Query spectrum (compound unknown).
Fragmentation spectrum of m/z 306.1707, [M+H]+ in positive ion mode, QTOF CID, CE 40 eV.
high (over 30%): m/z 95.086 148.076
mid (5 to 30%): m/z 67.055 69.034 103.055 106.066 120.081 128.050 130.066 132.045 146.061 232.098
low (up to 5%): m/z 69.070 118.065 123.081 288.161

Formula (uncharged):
C17H23NO4
Top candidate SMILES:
CC(C)C1OCCC1C(=O)Nc1cccc(CCC(=O)O)c1
Compound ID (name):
3-{3-[2-(propan-2-yl)oxolane-3-amido]phenyl}propanoic acid
